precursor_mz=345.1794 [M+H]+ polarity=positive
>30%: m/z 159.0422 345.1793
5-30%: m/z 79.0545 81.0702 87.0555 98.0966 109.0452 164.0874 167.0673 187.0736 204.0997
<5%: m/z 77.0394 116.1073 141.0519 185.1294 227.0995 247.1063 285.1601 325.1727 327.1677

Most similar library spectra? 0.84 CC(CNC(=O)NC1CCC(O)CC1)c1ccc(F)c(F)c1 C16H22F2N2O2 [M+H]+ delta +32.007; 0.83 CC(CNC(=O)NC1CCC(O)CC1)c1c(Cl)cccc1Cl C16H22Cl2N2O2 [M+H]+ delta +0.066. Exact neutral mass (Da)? 344.1712. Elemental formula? C17H23F3N2O2. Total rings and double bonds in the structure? 6. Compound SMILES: CC(Cc1ccc(C(F)(F)F)cc1)NC(=O)NC1CCC(O)CC1. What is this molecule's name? 1-(4-hydroxycyclohexyl)-3-{1-[4-(trifluoromethyl)phenyl]propan-2-yl}urea. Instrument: Bruker timsTOF Pro 2. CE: 20/40/60 eV combined. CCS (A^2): 179.2.
